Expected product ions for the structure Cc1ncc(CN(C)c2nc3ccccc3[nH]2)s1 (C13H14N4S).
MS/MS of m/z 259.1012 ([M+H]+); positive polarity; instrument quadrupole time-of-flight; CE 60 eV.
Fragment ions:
68.050|5% 70.996|95% 80.051|3% 91.042|13% 92.050|15% 105.046|6% 106.053|12% 112.022|100% [C5H6NS+] 118.053|55% [C7H6N2+] 119.060|34% [C7H7N2+] 129.045|4% [C8H5N2+] 131.061|4% [C8H7N2+] 132.067|4% 133.064|90% [C7H7N3+] 146.072|39% [C8H8N3+] 148.087|13% [C8H10N3+]
Ion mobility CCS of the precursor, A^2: 158.9
